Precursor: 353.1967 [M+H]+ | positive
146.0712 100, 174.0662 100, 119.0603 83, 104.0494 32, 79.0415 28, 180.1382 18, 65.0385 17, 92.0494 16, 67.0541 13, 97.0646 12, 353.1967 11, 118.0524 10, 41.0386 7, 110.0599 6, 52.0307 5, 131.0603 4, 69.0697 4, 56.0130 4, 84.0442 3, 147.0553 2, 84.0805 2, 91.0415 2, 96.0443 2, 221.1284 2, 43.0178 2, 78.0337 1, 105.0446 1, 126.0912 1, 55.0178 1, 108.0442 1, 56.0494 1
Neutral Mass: 352.1899
Formula: C20H24N4O2
Precursor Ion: C20H25N4O2+
Groups: amide; pyridine; piperidine; pyrimidine
Smiles: CC1(C)CC1C(=O)N1CCC(Oc2ncc(-c3ccncc3)cn2)CC1
Instrument: Orbitrap ID-X, MSn scans merged into one pseudo-MS2
Collision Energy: stepped or merged NCE 20/30/40/60
